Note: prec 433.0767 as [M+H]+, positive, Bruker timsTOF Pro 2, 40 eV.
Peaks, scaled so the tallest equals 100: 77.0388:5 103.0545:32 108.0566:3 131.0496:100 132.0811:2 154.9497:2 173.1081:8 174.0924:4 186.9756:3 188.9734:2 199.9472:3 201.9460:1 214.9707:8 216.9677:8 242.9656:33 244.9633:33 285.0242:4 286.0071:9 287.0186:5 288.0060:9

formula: C20H21BrN2O4
smiles: COc1cc(C(=O)N2CCNC(=O)CC2c2ccccc2)cc(OC)c1Br
